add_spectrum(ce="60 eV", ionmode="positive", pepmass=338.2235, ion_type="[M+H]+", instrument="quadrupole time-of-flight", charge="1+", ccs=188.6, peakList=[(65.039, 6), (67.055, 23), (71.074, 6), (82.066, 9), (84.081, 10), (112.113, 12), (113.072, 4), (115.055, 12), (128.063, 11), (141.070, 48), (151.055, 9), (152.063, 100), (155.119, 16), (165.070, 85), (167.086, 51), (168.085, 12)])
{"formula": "C21H27N3O", "smiles": "C1(c2ccc3ccccc3c2)CC1NC(=O)NCC1CC(N(C)C)C1", "name": "3-[(1R,2S)-2-(naphthalen-2-yl)cyclopropyl]-1-{[(1s,3s)-3-(dimethylamino)cyclobutyl]methyl}urea"}
